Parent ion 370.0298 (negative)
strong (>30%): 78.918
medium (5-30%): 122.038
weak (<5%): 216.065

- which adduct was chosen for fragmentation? [M-H]-
- Chemical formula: C15H18BrNO5
- Write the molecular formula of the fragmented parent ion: C15H17BrNO5-
- Molecular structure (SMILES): c1(OC)cc(C(=O)NC2(C(=O)O)CCCC2)cc(OC)c1Br
- MS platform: Bruker timsTOF Pro 2
- Collision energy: 60 eV
- Collision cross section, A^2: 185.1
